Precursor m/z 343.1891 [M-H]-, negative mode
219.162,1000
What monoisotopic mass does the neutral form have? 344.1961
Possible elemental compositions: C17H24N6O2 (+0.9 ppm), C17H32N2OS2 (+2.2 ppm), C22H29FS (-3.0 ppm), C12H25ClN10 (+3.4 ppm), C19H33ClOS (+6.7 ppm); 37 CHNOPSFCl formulas within 10 ppm
Molecular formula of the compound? C17H24N6O2
Resolved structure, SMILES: CC(C)c1n[nH]c(C2CN(C(=O)c3c[nH]c(=O)n3C)CC2C2CC2)n1
Which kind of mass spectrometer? Bruker timsTOF Pro 2
Which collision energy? 40 eV
CCS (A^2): 198.8
